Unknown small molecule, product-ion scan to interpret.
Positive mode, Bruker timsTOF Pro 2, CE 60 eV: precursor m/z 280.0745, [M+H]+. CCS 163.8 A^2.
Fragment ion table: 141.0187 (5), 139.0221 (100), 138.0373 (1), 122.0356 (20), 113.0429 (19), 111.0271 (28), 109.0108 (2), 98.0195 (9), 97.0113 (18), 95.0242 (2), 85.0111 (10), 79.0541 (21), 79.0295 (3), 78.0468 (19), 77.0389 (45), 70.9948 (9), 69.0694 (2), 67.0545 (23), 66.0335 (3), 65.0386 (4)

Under [M+H]+, neutral M equals 280.0745 - 1.0073 = 279.0672 Da.
Mass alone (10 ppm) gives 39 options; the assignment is C12H13N3O3S, error -1.9 ppm, RDBE 8.
Observed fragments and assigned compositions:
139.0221 C7H7OS+, loss of C5H7N3O2
122.0356 C5H4N3O+, loss of C7H10O2S
113.0429 C6H9S+, loss of C6H5N3O3
111.0271 C6H7S+, loss of C6H7N3O3
98.0195 C5H6S+, loss of C7H8N3O3
97.0113 C5H5S+, loss of C7H9N3O3
Fragment-to-structure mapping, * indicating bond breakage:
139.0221 *C(=O)c1sc(C)cc1C
113.0429 *c1sc(C)cc1C
111.0271 *c1sc(C)cc1C
So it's Cc1cc(C)c(C(=O)Nc2ccn(CC(=O)O)n2)s1, which fits C12H13N3O3S.
